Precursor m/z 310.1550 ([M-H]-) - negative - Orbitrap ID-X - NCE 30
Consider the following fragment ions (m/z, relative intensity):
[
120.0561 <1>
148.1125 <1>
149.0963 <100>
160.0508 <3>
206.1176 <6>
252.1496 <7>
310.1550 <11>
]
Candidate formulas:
C10H25N5O4S (-1.4 ppm), C18H21N3O2 (-3.5 ppm), C9H23FN7O2P (-3.9 ppm), C16H20F3N3 (+4.3 ppm); 13 CHNOPSFCl formulas within 5 ppm
Identify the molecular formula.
C18H21N3O2
Can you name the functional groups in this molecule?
amide; benzene ring; pyridine
SMILES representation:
CC(C)(C)c1ccccc1OCC(=O)NN=Cc1ccncc1
